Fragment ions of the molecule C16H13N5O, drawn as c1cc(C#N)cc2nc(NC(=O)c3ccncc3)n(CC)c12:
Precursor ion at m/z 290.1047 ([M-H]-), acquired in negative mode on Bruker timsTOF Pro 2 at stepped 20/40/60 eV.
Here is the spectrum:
mass/charge | 78.0350 | 140.0254 | 156.0447 | 157.0518 | 183.0314 | 219.0673 | 262.0745 | 290.1047
abundance | 35 | 32 | 34 | 53 | 907 | 22 | 292 | 999
